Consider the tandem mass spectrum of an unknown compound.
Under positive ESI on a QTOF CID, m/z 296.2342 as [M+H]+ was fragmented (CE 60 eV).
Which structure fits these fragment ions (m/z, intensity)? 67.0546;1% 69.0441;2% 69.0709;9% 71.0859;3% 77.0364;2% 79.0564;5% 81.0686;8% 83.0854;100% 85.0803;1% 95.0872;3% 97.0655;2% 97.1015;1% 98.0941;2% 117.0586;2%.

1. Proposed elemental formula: C16H29N3O2
2. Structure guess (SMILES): C1CCCC(C(C)(C)C)C1NCc1nc(C(C)OC)no1
